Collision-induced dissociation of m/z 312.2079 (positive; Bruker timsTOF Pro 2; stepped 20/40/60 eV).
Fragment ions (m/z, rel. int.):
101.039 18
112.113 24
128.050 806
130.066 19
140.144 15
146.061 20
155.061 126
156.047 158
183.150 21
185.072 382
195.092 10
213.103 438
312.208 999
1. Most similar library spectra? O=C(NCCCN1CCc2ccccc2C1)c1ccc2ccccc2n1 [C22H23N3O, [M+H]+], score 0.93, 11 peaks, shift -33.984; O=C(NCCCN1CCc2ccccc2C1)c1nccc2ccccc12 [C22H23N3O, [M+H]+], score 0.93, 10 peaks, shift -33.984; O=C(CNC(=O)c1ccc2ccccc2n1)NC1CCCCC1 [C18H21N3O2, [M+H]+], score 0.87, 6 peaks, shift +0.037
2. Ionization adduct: [M+H]+
3. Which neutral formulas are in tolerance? C17H30NO2P (-2.5 ppm), C19H25N3O (+2.8 ppm), C11H29N5O3S (+4.9 ppm), C15H31ClFNO2 (-6.8 ppm), C14H25F4N3 (+7.0 ppm); 15 CHNOPSFCl formulas within 10 ppm
4. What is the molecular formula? C19H25N3O
5. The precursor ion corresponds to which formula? C19H26N3O+
6. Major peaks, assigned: 213.103 C13H13N2O+, 185.072 C11H9N2O+, 128.050 C9H6N+
7. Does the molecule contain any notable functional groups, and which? amide; tertiary amine; benzene ring; pyridine; piperidine
8. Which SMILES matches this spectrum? CC1CCN(CCCNC(=O)c2nccc3ccccc23)CC1
